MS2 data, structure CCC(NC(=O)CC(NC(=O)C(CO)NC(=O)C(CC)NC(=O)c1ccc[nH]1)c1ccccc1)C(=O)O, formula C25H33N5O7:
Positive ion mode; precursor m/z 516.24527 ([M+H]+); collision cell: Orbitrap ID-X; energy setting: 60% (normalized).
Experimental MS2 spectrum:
# S (above 30% of base peak)
58.06506,94.02864,105.06976,106.06504,131.04910
# M (5-30%)
102.05485,151.08660,192.10208
